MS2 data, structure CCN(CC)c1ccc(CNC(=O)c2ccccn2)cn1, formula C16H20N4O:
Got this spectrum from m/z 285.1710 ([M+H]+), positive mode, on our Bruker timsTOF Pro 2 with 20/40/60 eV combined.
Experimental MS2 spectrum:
intense [>30%]: [285.1719, 163.1236, 135.0922]
moderate [5-30%]: [206.1295, 178.0981, 150.1030, 150.0667, 107.0607]
Collision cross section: 173.0
